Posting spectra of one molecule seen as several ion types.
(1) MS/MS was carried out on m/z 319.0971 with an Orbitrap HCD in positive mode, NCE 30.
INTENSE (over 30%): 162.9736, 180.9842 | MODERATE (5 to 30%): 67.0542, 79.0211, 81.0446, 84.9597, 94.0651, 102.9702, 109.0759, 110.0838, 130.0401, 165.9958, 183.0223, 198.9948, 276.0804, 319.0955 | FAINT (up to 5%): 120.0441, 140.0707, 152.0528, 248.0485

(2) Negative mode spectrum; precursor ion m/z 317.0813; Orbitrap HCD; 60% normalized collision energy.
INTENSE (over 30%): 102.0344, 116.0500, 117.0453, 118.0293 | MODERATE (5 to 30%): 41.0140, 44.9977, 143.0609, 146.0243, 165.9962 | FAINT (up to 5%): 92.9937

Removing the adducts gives 318.0898 from 319.0971 as [M+H]+, 318.0886 from 317.0813 as [M-H]-.
1. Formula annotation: C13H14N6O2S
2. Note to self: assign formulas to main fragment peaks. from the [M-H]- precursor, 165.9962 C7H4NO2S-, 102.0344 C7H4N-
3. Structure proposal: N#Cc1ccc(S(=O)(=O)NC2CCc3nnnn3CC2)cc1
